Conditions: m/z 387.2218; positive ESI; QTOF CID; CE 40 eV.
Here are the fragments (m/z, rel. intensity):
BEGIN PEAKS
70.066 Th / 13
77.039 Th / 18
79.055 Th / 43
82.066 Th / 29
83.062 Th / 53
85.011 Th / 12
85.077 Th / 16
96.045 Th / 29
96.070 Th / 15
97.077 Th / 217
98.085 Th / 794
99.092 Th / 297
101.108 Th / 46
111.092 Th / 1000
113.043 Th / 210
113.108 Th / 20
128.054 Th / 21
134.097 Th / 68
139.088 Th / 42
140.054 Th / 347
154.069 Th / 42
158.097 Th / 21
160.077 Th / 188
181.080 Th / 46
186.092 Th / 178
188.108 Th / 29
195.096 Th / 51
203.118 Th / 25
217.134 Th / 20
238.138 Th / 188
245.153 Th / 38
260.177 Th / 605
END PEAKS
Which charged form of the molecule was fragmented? [M+H]+
Predicted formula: C21H30N4OS
What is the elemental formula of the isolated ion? C21H31N4OS+
Proposed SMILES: CCc1ccccc1NC(=O)CN1CCN(Cc2ncc(C(C)C)s2)CC1
